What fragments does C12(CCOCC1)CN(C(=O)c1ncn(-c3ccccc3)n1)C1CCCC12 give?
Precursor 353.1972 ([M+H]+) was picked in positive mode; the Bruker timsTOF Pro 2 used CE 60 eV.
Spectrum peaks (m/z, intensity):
(77.0391, 6%) <C6H5+>
(91.0548, 3%) <C7H7+>
(92.0505, 2%) <C6H6N+>
(117.0451, 11%)
(172.0509, 100%) <C9H6N3O+>
(190.0615, 4%) <C9H8N3O2+>
CCS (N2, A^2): 186.7
